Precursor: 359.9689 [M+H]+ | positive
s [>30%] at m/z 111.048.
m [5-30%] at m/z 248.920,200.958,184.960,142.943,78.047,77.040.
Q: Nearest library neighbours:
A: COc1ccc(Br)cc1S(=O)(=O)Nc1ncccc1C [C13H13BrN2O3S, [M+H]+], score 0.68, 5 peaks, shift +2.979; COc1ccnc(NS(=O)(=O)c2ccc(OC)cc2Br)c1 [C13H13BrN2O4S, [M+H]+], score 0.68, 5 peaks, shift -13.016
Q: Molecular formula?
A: C13H11BrFNO3S
Q: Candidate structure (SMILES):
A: COc1cc(S(=O)(=O)Nc2ccc(F)cc2)ccc1Br
Q: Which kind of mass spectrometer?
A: Bruker timsTOF Pro 2
Q: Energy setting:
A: 20/40/60 eV combined
Q: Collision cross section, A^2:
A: 164.6
